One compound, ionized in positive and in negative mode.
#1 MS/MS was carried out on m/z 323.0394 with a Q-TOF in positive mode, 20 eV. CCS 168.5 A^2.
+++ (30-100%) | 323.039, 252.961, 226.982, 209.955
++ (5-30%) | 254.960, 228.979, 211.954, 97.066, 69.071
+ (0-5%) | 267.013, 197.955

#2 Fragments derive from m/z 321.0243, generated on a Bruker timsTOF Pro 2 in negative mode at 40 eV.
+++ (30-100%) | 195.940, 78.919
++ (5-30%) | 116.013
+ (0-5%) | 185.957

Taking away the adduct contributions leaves 322.0321 from 323.0394 as [M+H]+, 322.0316 from 321.0243 as [M-H]-.
{"formula": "C14H15BrN2O2", "fragments": "from the [M+H]+ precursor, 252.961 C9H6BrN2O2+, 226.982 C8H8BrN2O+, 209.955 C8H5BrNO+, 97.066 C6H9O+, 69.071 C5H9+", "smiles": "CC(C(=O)NCc1nc2cc(Br)ccc2o1)C1CC1"}
